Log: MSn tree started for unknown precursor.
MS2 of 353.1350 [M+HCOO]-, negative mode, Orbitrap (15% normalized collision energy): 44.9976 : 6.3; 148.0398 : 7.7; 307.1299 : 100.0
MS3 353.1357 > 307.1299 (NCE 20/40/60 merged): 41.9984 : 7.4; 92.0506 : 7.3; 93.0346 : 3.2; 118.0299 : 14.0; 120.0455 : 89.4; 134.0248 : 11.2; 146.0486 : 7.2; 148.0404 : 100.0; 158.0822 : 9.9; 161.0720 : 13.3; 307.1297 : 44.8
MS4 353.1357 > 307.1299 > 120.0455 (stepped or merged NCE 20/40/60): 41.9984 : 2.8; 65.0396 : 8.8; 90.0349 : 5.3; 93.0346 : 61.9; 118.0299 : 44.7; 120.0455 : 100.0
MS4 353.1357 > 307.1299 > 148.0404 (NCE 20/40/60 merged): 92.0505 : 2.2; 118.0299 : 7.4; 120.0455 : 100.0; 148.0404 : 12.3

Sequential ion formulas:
C16H21N2O7- -(CH2O2)-> C15H19N2O5- -(C8H13NO4)-> C7H6NO-
C16H21N2O7- -(CH2O2)-> C15H19N2O5- -(C7H13NO3)-> C8H6NO2-
What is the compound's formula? C15H20N2O5. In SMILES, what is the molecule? COCCC(C)(O)CNC(=O)Cn1c(=O)oc2ccccc21.
